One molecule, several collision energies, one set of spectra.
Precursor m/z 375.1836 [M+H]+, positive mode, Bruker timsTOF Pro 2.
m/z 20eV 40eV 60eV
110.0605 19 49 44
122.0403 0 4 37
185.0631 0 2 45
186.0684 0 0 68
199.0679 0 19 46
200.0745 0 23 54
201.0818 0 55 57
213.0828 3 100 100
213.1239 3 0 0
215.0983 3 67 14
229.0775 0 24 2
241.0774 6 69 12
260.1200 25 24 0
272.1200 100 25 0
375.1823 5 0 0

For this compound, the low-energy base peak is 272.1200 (C15H15FN3O+) and the high-energy base peak is 213.0828 (C13H10FN2+).
Major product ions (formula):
272.1200 C15H15FN3O+; 260.1200 C14H15FN3O+; 241.0774 C14H10FN2O+; 229.0775 C13H10FN2O+; 215.0983 C13H12FN2+; 213.0828 C13H10FN2+; 201.0818 C12H10FN2+; 200.0745 C12H9FN2+
Formula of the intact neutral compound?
C19H23FN4O3
Compound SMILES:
COC(C)C(=O)NCC1CC(=O)N(C)C1c1cnn(-c2ccc(F)cc2)c1
